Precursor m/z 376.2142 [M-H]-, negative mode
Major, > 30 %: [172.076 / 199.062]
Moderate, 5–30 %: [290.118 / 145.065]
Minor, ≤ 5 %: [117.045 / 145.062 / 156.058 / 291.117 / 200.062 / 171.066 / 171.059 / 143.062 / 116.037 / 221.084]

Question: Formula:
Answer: C22H27N5O
Question: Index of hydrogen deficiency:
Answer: 12
Question: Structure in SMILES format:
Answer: n1c(-c2cccc(NC(=O)c3ccc(CN(CC)C(C)C)cc3)c2)n[nH]c1C
Question: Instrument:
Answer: Bruker timsTOF Pro 2
Question: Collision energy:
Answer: 60 eV
Question: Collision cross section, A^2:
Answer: 210.8
